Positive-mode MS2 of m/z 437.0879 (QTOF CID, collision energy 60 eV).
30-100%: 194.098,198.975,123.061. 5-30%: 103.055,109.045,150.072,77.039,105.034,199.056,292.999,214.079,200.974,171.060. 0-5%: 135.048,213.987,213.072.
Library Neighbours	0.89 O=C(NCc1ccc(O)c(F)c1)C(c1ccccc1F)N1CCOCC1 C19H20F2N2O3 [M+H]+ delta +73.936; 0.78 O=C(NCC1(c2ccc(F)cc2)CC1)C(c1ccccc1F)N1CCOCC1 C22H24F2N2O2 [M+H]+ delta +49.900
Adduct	[M+H]+
Formula	C20H22BrFN2O3
Diagnostic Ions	109.045 = fluorobenzyl
Name	N-[(3-bromo-4-methoxyphenyl)methyl]-2-(2-fluorophenyl)-2-(morpholin-4-yl)acetamide
Smiles	COc1ccc(CNC(=O)C(c2ccccc2F)N2CCOCC2)cc1Br
